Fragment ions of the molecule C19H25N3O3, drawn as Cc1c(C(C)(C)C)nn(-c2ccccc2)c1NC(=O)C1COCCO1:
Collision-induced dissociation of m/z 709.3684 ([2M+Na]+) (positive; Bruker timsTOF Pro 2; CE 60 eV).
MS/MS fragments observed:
{"Mz": [366.1786,201.0681,221.1052,118.0869],
 "i": [100,33,7,4]}
